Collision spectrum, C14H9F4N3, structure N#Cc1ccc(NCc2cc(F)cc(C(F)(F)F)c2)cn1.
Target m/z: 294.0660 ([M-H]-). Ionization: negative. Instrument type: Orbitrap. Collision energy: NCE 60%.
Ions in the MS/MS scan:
163.0170 89 C7H3F4-
143.0108 100 C7H2F3-
123.0047 3 C7HF2-
118.0406 2 C6H4N3-
103.0297 45 C6H3N2-
92.9952 17
